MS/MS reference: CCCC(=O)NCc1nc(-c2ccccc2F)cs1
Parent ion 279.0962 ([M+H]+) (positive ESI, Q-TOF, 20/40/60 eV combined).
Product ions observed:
108.0372 28
152.0097 999
154.0063 57
192.0285 815
194.0252 48
209.0550 496
211.0520 28
279.0965 153
